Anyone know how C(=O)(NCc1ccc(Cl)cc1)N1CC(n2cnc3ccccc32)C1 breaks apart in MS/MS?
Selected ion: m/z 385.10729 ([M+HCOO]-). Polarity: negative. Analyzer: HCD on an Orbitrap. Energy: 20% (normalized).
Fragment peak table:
**intense (over 30%)** 339.10168 [C18H16ClN4O-]	117.04530 [C7H5N2-]	44.99763
**moderate (5 to 30%)** 166.00582 [C8H5ClNO-]
**faint (up to 5%)** 138.01114 [C7H5ClN-]	135.99513
